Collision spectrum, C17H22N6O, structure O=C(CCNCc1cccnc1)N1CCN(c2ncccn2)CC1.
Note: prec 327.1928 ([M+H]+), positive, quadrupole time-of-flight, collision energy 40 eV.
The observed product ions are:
        mz        int
   92.0497        100
   94.0648         13
  121.0764         51
  122.0717         99
  148.0875         19
  165.1140         66
  207.1237          8
  219.1241          9
